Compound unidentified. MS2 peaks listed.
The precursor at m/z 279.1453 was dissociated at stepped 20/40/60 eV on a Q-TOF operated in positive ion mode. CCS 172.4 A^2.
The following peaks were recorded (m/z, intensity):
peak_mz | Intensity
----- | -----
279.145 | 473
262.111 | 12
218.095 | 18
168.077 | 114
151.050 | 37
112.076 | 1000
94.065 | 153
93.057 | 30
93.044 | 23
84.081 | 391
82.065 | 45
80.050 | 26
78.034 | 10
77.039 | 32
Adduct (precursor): [M+H]+
Molecular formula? C13H18N4O3
Resolved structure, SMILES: COc1ncc(NC(=O)C2CCNCC2)cc1C(N)=O
